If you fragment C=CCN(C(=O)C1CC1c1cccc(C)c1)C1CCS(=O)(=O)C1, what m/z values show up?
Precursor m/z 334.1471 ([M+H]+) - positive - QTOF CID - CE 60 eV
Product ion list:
(91.0542,56)  (105.0703,6)  (115.0544,95)  (116.0622,58)  (128.0618,6)  (129.0704,16)  (131.0861,23)  (141.0702,51)  (144.0575,100)
